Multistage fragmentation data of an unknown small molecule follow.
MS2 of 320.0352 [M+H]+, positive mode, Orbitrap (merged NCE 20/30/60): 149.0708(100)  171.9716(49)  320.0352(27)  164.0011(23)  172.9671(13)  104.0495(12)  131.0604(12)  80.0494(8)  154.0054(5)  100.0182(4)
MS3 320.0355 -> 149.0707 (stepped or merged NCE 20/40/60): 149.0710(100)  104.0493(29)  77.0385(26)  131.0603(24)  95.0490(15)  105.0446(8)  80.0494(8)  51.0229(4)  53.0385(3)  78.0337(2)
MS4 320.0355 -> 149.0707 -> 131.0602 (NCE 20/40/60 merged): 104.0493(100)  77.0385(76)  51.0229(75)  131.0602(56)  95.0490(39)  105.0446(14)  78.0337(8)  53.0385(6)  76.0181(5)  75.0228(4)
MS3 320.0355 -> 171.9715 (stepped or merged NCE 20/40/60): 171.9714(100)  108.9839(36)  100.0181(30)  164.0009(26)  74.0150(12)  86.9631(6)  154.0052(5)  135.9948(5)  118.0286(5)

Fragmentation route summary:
C15H12Cl2N3O+ -(C7H3Cl2N)-> C8H9N2O+ -(H2O)-> C8H7N2+
C15H12Cl2N3O+ -(C8H8N2O)-> C7H4Cl2N+
{"formula": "C15H11Cl2N3O", "smiles": "Cc1cc(C)n(N=Cc2c(Cl)cccc2Cl)c(=O)c1C#N"}
